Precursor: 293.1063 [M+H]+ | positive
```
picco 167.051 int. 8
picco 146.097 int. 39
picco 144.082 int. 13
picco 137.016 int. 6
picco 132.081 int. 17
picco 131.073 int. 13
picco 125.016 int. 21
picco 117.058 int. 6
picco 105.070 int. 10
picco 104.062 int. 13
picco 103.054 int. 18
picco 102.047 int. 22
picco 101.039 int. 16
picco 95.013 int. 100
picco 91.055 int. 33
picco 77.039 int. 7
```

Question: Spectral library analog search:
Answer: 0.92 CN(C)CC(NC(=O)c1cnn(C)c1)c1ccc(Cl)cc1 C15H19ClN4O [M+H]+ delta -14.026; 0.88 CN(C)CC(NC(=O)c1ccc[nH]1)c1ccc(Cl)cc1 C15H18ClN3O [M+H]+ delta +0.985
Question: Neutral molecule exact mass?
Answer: 292.0979
Question: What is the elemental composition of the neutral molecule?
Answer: C15H17ClN2O2
Question: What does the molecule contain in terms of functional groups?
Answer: amide, tertiary amine, benzene ring, furan, aryl chloride
Question: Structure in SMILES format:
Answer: CN(C)CC(NC(=O)c1ccoc1)c1ccc(Cl)cc1
Question: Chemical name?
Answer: N-[1-(4-chlorophenyl)-2-(dimethylamino)ethyl]furan-3-carboxamide
Question: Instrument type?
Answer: Bruker timsTOF Pro 2
Question: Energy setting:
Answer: 60 eV
Question: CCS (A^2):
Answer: 170.3
